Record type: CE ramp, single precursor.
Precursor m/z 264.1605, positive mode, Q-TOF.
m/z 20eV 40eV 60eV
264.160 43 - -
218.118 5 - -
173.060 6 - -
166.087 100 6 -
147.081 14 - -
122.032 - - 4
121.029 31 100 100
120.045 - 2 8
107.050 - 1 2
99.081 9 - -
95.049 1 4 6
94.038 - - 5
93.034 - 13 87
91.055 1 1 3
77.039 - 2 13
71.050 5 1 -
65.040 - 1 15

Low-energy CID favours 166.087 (C9H12NO2+), whereas high-energy CID favours 121.029 (C7H5O2+).
{"adduct": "[M+H]+", "formula": "C15H21NO3", "smiles": "CCNC(=O)c1ccc(OC2CC(OCC)C2)cc1"}
